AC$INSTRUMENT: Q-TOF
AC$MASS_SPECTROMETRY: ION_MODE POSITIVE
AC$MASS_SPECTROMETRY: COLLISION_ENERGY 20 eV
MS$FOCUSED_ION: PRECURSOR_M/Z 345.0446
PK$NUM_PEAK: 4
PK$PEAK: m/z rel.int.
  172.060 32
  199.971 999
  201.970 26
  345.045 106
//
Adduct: [M+H]+. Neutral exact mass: 344.0372. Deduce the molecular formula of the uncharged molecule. C13H17BrN2O4. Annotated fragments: 199.971 C7H7BrNO+, 172.060 C7H10NO4+. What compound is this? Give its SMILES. CCn1cc(Br)cc1C(=O)N1CCC(OC)(C(=O)O)C1.
